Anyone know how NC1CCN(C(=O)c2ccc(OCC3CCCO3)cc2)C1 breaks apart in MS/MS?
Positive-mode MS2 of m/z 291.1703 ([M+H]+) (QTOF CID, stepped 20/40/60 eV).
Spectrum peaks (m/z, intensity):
[205.0863,1.00](C12H13O3+) [121.0286,0.67](C7H5O2+) [291.1708,0.23](C16H23N2O3+) [85.0648,0.14](C5H9O+) [93.0335,0.11](C6H5O+) [67.0545,0.03](C5H7+) [65.0390,0.03](C5H5+)
CCS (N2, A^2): 174.3
